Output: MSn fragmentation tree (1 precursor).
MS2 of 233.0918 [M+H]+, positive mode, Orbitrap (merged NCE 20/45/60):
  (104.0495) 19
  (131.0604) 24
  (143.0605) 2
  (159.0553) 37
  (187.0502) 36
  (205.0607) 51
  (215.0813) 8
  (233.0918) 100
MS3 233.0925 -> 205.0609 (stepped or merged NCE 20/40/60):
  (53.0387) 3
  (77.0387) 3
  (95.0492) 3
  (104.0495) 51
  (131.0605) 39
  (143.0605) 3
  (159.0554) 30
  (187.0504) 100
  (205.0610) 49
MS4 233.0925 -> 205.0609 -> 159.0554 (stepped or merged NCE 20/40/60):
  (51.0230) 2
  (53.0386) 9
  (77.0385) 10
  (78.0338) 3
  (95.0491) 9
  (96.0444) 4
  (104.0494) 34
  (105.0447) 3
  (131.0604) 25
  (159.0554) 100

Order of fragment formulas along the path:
C12H13N2O3+ -(C2H4)-> C10H9N2O3+ -(CH2O2)-> C9H7N2O+
{"formula": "C12H12N2O3", "np_class": "Alkaloids > Nicotinic acid alkaloids", "smiles": "CCn1cc(C(=O)O)c(=O)c2ccc(C)nc21", "name": "nalidixic acid"}
